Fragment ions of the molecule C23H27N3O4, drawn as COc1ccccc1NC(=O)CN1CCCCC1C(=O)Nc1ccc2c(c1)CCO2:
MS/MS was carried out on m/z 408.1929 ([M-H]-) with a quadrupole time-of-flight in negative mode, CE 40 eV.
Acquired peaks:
High, above 30% of base peak	107.0382 [C6H5NO-]
Mid, 5-30%	122.0614 [C7H8NO-], 134.0255 [C7H4NO2-], 134.0621 [C8H8NO-]
Low, below 5%	124.0772 [C7H10NO-], 245.1296 [C14H17N2O2-], 257.1314 [C15H17N2O2-]
CCS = 202.4
